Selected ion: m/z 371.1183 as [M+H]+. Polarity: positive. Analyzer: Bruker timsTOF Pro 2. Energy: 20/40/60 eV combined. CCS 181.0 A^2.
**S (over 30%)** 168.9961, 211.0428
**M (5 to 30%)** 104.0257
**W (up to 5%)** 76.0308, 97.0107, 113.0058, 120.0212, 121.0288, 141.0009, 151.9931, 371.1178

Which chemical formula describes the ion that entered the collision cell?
C18H19N4O3S+
Suggest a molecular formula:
C18H18N4O3S
Unsaturation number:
12
Structure, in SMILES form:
CCCS(=O)(=O)c1ccccc1C(=O)Nc1cccc(-c2nnc[nH]2)c1
